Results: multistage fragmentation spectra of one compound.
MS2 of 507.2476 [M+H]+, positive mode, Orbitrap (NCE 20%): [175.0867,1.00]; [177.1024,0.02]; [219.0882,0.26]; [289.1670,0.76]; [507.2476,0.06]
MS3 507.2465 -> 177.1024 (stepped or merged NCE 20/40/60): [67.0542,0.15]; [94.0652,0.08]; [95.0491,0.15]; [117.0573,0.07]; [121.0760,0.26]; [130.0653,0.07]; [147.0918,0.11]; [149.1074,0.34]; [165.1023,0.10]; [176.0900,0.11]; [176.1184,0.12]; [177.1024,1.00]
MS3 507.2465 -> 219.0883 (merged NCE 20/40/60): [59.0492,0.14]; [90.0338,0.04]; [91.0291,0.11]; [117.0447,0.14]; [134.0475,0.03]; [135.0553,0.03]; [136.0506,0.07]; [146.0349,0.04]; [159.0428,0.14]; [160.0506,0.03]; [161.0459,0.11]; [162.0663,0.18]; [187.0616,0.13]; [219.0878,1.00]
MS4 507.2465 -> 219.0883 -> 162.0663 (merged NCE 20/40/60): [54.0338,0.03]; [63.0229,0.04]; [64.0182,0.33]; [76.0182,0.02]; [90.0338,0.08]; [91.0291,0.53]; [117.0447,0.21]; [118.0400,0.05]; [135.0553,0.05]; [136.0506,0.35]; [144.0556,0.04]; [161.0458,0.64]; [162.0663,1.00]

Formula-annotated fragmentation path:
C25H31N8O4+ -(C15H18N6O3)-> C10H13N2O+
C25H31N8O4+ -(C15H20N4O2)-> C10H11N4O2+ -(C2H3NO)-> C8H8N3O+
Q: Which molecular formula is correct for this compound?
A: C25H30N8O4
Q: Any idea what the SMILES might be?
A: COCCNc1cc(NC(=O)N2CCCc3cc(CN4CCN(C)CC4=O)c(C=O)nc32)ncc1C#N
Q: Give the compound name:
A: Roblitinib
